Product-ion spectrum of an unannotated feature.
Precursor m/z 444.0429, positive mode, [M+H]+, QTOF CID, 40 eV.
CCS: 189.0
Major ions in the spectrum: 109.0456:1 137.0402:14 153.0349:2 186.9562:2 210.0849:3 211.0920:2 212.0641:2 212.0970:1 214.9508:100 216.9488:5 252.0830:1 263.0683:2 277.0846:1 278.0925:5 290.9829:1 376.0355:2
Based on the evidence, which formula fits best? C19H17BrF3NO3
2D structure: C(=O)(c1c(F)ccc(C)c1Br)N1CCOC(c2cccc(OC(F)F)c2)C1
